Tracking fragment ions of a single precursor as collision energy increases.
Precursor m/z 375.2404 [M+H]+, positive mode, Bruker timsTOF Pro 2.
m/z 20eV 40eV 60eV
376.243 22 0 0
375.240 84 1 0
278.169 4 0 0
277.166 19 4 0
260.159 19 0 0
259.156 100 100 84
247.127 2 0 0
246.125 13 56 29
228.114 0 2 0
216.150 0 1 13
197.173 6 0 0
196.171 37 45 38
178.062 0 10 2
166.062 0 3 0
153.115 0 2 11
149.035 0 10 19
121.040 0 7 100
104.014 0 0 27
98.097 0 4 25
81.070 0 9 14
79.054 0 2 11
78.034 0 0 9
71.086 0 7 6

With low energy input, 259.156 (C14H19N4O+) is the prominent product ion; with high energy input, 121.040 (C6H5N2O+) is.
Q: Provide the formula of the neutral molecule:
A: C20H30N4O3
Q: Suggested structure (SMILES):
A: CC(C)C(C)C(=O)N1CCCCC1CN(C)C(=O)c1cccc(C(N)=O)n1
